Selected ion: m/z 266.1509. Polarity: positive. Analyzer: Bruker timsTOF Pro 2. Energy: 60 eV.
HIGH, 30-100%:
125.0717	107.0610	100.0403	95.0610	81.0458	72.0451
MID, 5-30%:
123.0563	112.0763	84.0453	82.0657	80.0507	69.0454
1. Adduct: [M+H]+
2. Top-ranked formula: C13H19N3O3
3. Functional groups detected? lactone, tertiary amine, morpholine, pyrazole
4. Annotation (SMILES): CC1CC(N2CCOC(Cn3cccn3)C2)C(=O)O1
